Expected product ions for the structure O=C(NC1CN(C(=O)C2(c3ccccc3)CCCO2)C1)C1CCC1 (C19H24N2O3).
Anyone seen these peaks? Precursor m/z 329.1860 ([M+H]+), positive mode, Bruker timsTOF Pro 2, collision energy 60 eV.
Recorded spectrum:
strong (>30%): 77.0391 105.0340
medium (5-30%): 147.0817
